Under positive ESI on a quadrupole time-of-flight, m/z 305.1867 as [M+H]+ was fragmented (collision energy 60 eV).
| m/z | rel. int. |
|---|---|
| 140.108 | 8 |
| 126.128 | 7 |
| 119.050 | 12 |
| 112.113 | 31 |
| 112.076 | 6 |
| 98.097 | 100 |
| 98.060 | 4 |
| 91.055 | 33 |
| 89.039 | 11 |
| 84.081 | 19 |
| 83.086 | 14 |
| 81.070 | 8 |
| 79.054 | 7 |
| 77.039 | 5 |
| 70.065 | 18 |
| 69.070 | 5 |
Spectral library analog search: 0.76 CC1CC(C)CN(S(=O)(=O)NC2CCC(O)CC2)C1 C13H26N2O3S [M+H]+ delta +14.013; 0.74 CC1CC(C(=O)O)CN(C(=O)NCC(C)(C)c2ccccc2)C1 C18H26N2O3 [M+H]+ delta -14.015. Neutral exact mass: 304.1787. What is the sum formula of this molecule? C17H24N2O3. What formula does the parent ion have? C17H25N2O3+. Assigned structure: CC1CCCN(C(=O)COc2ccc(CC(N)=O)cc2)CC1.
